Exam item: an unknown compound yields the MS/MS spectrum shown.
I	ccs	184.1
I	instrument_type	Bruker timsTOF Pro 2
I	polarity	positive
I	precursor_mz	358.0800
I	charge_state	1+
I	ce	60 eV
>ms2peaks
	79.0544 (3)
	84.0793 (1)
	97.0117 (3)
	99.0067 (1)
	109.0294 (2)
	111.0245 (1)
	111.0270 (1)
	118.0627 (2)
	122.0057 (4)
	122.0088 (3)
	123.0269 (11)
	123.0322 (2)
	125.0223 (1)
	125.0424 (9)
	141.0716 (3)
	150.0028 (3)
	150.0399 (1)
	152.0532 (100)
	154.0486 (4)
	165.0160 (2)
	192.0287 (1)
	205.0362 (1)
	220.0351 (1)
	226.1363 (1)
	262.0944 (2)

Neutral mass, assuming [M+H]+: 358.0800 - 1.0073 = 357.0727 Da.
Of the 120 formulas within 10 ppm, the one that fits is C16H15N5OS2 (+2.6 ppm, RDBE 12).
Assign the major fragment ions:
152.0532 C8H10NS+, loss of C8H6N4OS
125.0424 C7H9S+, loss of C9H7N5OS
123.0269 C7H7S+, loss of C9H9N5OS
122.0057 C6H4NS+, loss of C10H12N4OS
Fragmentation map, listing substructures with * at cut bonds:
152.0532 *CN1CCc2sccc2C1
125.0424 *CCc1sccc1C*
123.0269 *CCc1sccc1C*
ID: Cn1c(=O)c2sccc2n2c(CN3CCc4sccc4C3)nnc12  FORMULA: C16H15N5OS2
